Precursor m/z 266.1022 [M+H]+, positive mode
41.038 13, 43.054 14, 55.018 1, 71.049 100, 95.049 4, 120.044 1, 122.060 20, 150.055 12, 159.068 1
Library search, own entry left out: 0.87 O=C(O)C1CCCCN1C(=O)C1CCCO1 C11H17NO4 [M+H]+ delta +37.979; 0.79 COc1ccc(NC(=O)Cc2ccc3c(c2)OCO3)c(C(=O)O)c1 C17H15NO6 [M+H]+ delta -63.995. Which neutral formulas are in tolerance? C13H15NO5 (-0.4 ppm), C8H15F4NO4 (+4.5 ppm), C10H16FNO6 (-4.7 ppm), C14H16FNOS (+4.8 ppm); 9 CHNOPSFCl formulas within 5 ppm. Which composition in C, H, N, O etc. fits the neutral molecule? C13H15NO5. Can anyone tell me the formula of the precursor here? C13H16NO5+. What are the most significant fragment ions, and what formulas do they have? 150.055 C8H8NO2+, 122.060 C7H8NO+, 71.049 C4H7O+, 43.054 C3H7+, 41.038 C3H5+. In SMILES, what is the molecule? COc1ccc(NC(=O)C2CCCO2)c(C(=O)O)c1. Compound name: 5-methoxy-2-[(2S)-oxolane-2-amido]benzoic acid. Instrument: Orbitrap ID-X. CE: 60% (normalized).
